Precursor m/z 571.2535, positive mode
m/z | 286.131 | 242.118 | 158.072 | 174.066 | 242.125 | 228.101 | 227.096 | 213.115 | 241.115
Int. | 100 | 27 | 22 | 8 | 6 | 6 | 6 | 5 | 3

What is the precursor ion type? [2M+H]+. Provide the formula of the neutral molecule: C14H15N5O2. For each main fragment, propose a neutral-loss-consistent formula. 286.131 C14H16N5O2+. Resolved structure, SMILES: Cc1cc(-c2noc(C(C)(C)C(N)=O)n2)cc2nc[nH]c12. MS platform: Bruker timsTOF Pro 2. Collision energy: 60 eV. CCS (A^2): 285.3.
